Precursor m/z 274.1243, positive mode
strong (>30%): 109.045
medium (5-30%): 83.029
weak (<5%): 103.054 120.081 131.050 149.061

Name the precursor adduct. [M+H]+. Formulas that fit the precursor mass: C7H18F2N5O2P (+1.5 ppm), C16H16FNO2 (+1.9 ppm), C16H19NOS (-6.3 ppm), C11H16F5NO (+6.7 ppm), C10H21ClFNO4 (+9.9 ppm); 21 CHNOPSFCl formulas within 10 ppm. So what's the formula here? C16H16FNO2. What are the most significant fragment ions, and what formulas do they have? 149.061 C9H9O2+, 109.045 C7H6F+. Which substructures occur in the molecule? amide, alcohol, benzene ring, aryl fluoride. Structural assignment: Cc1ccc(C(=O)NCc2ccc(F)cc2)cc1CO. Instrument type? Bruker timsTOF Pro 2. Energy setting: 40 eV. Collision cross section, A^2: 167.3.
